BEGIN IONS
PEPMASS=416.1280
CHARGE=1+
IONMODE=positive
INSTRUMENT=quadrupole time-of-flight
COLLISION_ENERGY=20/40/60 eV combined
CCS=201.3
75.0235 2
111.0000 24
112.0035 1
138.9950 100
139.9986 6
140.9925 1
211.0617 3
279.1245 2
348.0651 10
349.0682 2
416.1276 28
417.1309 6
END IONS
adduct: [M+H]+
formula: C23H18ClN5O
rdbe: 17
smiles: N#Cc1c(NC(=O)c2ccccc2Cl)n(CC2CCC2)c2nc3ccccc3nc12
name: 2-chloro-N-[3-cyano-1-(cyclobutylmethyl)-1H-pyrrolo[2,3-b]quinoxalin-2-yl]benzamide
